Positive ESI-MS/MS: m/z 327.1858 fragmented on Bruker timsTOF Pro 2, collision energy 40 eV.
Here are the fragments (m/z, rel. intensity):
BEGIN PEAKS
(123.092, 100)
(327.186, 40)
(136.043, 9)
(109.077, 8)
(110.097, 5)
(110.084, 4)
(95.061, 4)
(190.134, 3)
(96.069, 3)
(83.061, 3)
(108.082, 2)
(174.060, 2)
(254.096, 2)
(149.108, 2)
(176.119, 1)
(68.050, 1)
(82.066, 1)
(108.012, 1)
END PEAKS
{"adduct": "[M+H]+", "formula": "C15H26N4O2S", "smiles": "CCN(CC)S(=O)(=O)N1C2CCC1CC(c1ccnn1C)C2", "name": "N,N-diethyl-3-(1-methyl-1H-pyrazol-5-yl)-8-azabicyclo[3.2.1]octane-8-sulfonamide"}
